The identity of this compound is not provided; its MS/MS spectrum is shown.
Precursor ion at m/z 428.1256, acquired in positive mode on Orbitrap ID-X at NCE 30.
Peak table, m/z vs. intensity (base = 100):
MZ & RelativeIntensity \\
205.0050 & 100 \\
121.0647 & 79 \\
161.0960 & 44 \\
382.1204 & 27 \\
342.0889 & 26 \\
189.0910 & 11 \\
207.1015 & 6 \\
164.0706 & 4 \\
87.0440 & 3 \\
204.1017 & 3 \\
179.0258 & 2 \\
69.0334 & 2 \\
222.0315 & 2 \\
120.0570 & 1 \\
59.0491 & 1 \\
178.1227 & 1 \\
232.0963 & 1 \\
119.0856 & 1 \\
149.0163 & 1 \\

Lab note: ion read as [M+H]+, so M = 428.1256 - 1.0073 = 427.1183 Da.
110 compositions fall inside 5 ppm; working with C23H22ClNO5 (-0.8 ppm; RDBE 13).
Sub-formulas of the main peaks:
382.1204 C22H21ClNO3+, loss of formic acid (or H2O + CO) (CH2O2)
342.0889 C19H17ClNO3+, loss of C4H6O2
205.0050 C11H6ClO2+, loss of C12H17NO3
161.0960 C11H13O+, loss of C12H10ClNO4
121.0647 C8H9O+, loss of C15H14ClNO4
Observed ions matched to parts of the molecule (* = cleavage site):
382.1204 *C(C)(C)Oc1ccc(CCNC(=O)c2ccc(-c3ccc(Cl)cc3)o2)cc1
342.0889 *Oc1ccc(CCNC(=O)c2ccc(-c3ccc(Cl)cc3)o2)cc1
205.0050 *C(=O)c1ccc(-c2ccc(Cl)cc2)o1
161.0960 *CCc1ccc(OC(*)(C)C)cc1
The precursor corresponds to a C23H22ClNO5 species with structure c1cc(-c2ccc(C(=O)NCCc3ccc(OC(C)(C)C(=O)O)cc3)o2)ccc1Cl.
